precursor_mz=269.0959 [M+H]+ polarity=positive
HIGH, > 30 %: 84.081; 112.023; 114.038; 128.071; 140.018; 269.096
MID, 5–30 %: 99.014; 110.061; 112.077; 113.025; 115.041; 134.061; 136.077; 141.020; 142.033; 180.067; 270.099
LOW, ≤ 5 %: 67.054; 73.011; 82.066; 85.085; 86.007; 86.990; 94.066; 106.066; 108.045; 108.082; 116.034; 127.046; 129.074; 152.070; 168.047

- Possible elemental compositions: C12H16N2O3S (+1.7 ppm), C12H14ClFN4 (-1.8 ppm), C9H17FN2O4S (-2.5 ppm); 28 CHNOPSFCl formulas within 10 ppm
- Formula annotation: C12H16N2O3S
- Which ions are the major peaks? 140.018 C6H6NOS+; 128.071 C6H10NO2+; 114.038 C5H8NS+; 112.023 C5H6NS+; 84.081 C5H10N+
- Structure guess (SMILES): CCc1ncc(C(=O)N2CCCC(C(=O)O)C2)s1
- Molecule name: 1-(2-ethyl-1,3-thiazole-5-carbonyl)piperidine-3-carboxylic acid
- MS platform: Bruker timsTOF Pro 2
- Energy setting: 40 eV
- CCS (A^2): 159.7
